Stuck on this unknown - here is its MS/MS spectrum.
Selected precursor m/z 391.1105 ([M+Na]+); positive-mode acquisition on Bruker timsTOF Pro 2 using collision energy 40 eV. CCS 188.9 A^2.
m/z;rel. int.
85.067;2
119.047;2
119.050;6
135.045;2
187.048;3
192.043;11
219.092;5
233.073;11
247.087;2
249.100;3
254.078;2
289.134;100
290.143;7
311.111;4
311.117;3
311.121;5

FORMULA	C17H21FN2O4S
SMILES	CC(CS(C)(=O)=O)N(C(=O)c1cc2c(cc1F)NC(=O)CC2)C1CC1
